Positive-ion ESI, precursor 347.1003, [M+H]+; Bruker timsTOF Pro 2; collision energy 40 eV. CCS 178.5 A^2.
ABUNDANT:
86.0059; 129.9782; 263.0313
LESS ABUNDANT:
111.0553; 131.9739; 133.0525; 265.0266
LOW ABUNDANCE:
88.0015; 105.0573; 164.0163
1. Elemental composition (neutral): C16H18N4OS2
2. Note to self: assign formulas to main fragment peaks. 263.0313 C12H11N2OS2+, 129.9782 C4H4NS2+, 111.0553 C5H7N2O+, 86.0059 C3H4NS+
3. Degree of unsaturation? 10
4. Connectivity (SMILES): Cc1csc(Sc2ccc(NC(=O)N(C)CCC#N)c(C)c2)n1
5. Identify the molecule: 3-(2-cyanoethyl)-3-methyl-1-{2-methyl-4-[(4-methyl-1,3-thiazol-2-yl)sulfanyl]phenyl}urea
